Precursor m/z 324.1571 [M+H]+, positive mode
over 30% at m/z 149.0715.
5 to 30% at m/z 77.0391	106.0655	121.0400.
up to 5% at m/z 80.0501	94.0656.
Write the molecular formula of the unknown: C16H17N7O
What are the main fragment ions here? 149.0715 C8H9N2O+; 121.0400 C6H5N2O+; 106.0655 C7H8N+
Write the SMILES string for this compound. O=C(Nc1ccc(Cc2nnn[nH]2)cc1)c1[nH]nc2c1CCCC2
Name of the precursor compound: N-{4-[(1H-1,2,3,4-tetrazol-5-yl)methyl]phenyl}-4,5,6,7-tetrahydro-2H-indazole-3-carboxamide
Instrument: Bruker timsTOF Pro 2
Which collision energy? 60 eV
CCS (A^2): 172.1
